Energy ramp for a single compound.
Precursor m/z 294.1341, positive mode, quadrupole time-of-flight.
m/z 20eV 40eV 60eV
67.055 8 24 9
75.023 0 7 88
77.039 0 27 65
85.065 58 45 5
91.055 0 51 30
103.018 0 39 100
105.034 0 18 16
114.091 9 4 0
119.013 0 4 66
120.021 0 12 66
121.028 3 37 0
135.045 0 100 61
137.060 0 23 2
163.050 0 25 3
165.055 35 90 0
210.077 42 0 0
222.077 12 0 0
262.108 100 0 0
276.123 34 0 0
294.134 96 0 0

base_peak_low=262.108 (C14H16NO4+); base_peak_high=103.018 (C7H3O+)
1. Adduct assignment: [M+H]+
2. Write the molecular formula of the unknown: C15H19NO5
3. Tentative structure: COC(=O)c1ccc(OCC(=O)NCC2CCCO2)cc1
4. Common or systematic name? methyl 4-({[(oxolan-2-yl)methyl]carbamoyl}methoxy)benzoate
